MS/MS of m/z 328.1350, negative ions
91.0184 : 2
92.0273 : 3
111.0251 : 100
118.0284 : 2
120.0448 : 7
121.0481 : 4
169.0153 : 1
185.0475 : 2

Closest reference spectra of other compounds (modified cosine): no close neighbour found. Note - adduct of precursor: [M-H]-. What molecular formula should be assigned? C19H20FNO3. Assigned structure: O=C(NCc1ccc(Oc2ccc(F)cc2)cc1)C1CCOCC1. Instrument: Bruker timsTOF Pro 2. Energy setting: 60 eV. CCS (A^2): 188.4.
